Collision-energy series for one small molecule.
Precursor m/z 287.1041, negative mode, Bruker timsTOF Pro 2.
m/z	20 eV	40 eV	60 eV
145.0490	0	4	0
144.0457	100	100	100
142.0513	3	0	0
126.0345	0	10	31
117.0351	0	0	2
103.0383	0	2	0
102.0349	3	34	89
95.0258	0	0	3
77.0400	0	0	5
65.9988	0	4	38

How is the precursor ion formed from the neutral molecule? [M-H]-. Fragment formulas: 144.0457 C9H6NO-; 126.0345 C9H4N-; 65.9988 C3NO-. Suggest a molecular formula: C15H16N2O4. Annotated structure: CC(C)C(NC(=O)c1cc(-c2ccccc2)on1)C(=O)O.
